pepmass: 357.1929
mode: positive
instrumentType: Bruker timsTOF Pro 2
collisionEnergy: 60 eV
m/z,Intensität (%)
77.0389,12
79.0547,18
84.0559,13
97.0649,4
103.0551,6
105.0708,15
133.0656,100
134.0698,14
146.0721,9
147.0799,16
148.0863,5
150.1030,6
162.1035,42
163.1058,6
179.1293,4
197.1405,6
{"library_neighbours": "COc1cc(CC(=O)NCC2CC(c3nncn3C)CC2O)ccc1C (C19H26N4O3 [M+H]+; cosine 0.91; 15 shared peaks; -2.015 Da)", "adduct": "[M+H]+", "neutral_mass": "356.1848", "formula": "C19H24N4O3", "precursor_ion": "C19H25N4O3+", "diagnostic_ions": "77.0389 = phenyl", "smiles": "C(=O)(Cc1ccc2c(c1)CCO2)NCC1CC(c2nncn2C)CC1O"}
